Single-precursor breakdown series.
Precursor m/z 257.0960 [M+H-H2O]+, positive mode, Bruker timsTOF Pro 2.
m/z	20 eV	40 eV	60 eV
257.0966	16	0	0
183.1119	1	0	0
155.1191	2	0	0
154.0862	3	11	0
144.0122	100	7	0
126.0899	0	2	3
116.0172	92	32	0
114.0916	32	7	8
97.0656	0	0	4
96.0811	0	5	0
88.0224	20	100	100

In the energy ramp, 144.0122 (C5H6NO2S+) starts as the base peak and 88.0224 (C3H6NS+) ends as it.
For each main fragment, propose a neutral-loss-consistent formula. 154.0862 C8H12NO2+; 144.0122 C5H6NO2S+; 116.0172 C4H6NOS+; 114.0916 C6H12NO+; 88.0224 C3H6NS+. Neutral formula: C11H18N2O4S. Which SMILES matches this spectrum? N1(CC(=O)NC(C)(C)CCC(=O)O)CSCC1=O.
